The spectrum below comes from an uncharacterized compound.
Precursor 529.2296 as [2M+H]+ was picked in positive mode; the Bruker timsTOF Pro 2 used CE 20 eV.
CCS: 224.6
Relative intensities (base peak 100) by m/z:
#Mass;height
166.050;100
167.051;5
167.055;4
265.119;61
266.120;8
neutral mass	264.1110
fragments	265.119 C13H17N2O4+, 166.050 C8H8NO3+
formula	C13H16N2O4
smiles	c1c(O)cc(C)n(CC(=O)NC2C3COCC32)c1=O
